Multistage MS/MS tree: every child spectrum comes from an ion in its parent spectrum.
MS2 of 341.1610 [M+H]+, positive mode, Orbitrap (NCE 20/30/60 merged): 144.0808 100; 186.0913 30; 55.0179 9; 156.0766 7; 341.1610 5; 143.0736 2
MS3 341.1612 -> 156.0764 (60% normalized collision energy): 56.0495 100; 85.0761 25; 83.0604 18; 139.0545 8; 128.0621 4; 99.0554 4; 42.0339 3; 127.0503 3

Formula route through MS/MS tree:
C18H21N4O3+ -(C12H11NO)-> C6H10N3O2+
FORMULA: C18H20N4O3
SMILES: Cc1ccc2[nH]cc(CCC(=O)N3CCN4C(=O)NC(=O)C4C3)c2c1
